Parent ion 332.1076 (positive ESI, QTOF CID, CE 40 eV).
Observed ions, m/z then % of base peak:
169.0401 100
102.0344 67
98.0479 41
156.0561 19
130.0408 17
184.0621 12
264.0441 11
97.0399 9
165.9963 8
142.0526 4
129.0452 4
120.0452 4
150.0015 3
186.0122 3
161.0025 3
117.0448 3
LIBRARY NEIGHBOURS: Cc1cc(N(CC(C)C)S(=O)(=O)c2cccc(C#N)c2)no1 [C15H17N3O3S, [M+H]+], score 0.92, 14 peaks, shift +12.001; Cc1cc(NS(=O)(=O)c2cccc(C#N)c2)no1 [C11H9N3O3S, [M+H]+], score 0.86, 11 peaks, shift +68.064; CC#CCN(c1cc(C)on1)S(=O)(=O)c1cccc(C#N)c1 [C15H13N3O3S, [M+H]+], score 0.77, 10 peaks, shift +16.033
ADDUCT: [M+H]+
CANDIDATE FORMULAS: C11H20F3N3OS2 (+1.0 ppm), C13H15F6NO2 (-1.1 ppm), C16H17N3O3S (+3.8 ppm); 67 CHNOPSFCl formulas within 10 ppm
FORMULA: C16H17N3O3S
PRECURSOR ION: C16H18N3O3S+
FRAGMENTS: 264.0441 C11H10N3O3S+; 165.9963 C7H4NO2S+; 129.0452 C8H5N2+; 120.0452 C7H6NO+; 102.0344 C7H4N+; 98.0479 C4H6N2O+; 97.0399 C4H5N2O+
SMILES: Cc1cc(N(CC2CCC2)S(=O)(=O)c2cccc(C#N)c2)no1
